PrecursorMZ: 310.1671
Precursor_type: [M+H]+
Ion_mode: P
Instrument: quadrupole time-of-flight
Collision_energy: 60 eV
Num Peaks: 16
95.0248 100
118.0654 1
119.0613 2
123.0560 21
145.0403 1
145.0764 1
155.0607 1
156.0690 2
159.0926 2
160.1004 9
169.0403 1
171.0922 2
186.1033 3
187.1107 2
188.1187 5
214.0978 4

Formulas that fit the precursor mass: C17H19N5O (+2.8 ppm), C13H27NO5S (-3.8 ppm), C12H25FN3O3P (-6.3 ppm), C14H25F2NO2S (+7.8 ppm), C14H29ClNO2P (-8.5 ppm); 21 CHNOPSFCl formulas within 10 ppm
Formula: C17H19N5O
Main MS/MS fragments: 214.0978 C12H12N3O+; 188.1187 C11H14N3+; 186.1033 C11H12N3+; 123.0560 C6H7N2O+; 95.0248 C4H3N2O+
Rings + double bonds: 11
Proper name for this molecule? N-[3-(4,5-dimethyl-1H-imidazol-2-yl)phenyl]-1-ethyl-1H-pyrazole-4-carboxamide
Assigned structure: c1nn(CC)cc1C(=O)Nc1cccc(-c2nc(C)c(C)[nH]2)c1
